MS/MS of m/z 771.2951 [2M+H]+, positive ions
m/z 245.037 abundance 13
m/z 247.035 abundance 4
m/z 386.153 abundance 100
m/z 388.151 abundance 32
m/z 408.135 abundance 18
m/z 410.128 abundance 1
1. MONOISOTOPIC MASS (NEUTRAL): 385.1445
2. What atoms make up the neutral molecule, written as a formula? C22H24ClNO3
3. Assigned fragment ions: 245.037 C14H10ClO2+
4. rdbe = 11
5. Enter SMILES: O=C(c1cccc(OCc2ccc(Cl)cc2)c1)N1CCCC2COCCC21
6. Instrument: Bruker timsTOF Pro 2
7. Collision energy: stepped 20/40/60 eV
8. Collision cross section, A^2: 258.3
